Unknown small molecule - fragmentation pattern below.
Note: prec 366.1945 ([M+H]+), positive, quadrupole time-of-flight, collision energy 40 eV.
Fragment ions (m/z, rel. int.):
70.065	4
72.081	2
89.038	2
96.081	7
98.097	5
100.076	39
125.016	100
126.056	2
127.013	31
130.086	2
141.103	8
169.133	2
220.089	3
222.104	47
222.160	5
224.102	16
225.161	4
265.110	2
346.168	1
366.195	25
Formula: C19H28ClN3O2
What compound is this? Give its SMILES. CN1CCOC(C(=O)NCC2CCN(Cc3ccccc3Cl)CC2)C1
Library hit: N-({1-[(2-chlorophenyl)methyl]piperidin-4-yl}methyl)-4-methylmorpholine-2-carboxamide
